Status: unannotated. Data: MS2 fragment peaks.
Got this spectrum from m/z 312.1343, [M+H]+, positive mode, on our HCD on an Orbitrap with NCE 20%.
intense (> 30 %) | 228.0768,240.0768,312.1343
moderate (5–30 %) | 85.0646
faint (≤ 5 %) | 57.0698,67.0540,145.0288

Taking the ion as [M+H]+, the neutral mass is 312.1343 - 1.0073 = 311.1270 Da.
5 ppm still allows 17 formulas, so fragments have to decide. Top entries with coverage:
C17H17N3O3 +0.1 ppm, 100%
C10H17N9OS -2.1 ppm, 100%
C12H18ClN7O +2.9 ppm, 100%
Fragment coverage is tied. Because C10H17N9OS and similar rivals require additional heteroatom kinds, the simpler C17H17N3O3 is chosen (+0.1 ppm; RDBE 11).
Assigned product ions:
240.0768 C13H10N3O2+, loss of C4H8O
228.0768 C12H10N3O2+, loss of C5H8O
85.0646 C5H9O+, loss of C12H9N3O2
67.0540 C5H7+, loss of C12H11N3O3
Fragment-to-structure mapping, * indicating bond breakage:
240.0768 *C(*)n1cc(NC(=O)c2cc3ccccc3o2)cn1
228.0768 *n1cc(NC(=O)c2cc3ccccc3o2)cn1
85.0646 *C1CCOCC1
In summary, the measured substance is O=C(Nc1cnn(C2CCOCC2)c1)c1cc2ccccc2o1, of composition C17H17N3O3.
